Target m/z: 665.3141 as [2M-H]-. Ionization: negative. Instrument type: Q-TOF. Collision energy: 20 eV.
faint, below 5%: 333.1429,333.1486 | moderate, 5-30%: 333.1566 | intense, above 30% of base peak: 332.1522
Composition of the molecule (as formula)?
C16H20FN5O2
Determine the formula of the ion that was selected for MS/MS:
C32H39F2N10O4-
